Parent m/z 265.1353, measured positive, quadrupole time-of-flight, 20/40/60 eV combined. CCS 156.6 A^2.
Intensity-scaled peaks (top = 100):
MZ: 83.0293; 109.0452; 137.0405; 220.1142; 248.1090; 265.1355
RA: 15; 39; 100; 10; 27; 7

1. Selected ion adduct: [M+H]+
2. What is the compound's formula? C14H17FN2O2
3. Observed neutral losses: H3N (ammonia) to 248.1090; CH3NO (formamide (or NH3 + CO)) to 220.1142
4. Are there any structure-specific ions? 109.0452 = fluorobenzyl
5. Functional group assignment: amide; benzene ring; piperidine; aryl fluoride
6. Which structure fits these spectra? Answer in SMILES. C1(C(N)=O)CCCN(C(=O)c2cc(C)ccc2F)C1
